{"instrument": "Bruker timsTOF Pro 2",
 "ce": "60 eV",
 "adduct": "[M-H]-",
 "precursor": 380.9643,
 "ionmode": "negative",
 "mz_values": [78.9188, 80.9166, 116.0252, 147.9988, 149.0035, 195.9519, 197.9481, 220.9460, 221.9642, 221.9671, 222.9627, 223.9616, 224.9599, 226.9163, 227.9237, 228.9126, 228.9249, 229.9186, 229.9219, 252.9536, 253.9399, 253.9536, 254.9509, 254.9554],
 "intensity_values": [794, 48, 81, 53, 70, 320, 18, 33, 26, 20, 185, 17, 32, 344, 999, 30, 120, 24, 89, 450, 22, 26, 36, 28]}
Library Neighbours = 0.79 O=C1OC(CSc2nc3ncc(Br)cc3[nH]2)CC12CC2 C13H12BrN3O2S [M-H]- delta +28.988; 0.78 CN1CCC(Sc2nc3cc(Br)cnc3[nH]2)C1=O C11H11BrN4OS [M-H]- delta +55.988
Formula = C11H10BrF3N4OS
Precursor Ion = C11H9BrF3N4OS-
Fragments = 227.9237 C6H3BrN3S-; 195.9519 C6H3BrN3-; 78.9188 Br-
Diagnostic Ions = 78.9188 = bromide
Smiles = CC(Sc1nc2cc(Br)cnc2[nH]1)C(=O)NCC(F)(F)F
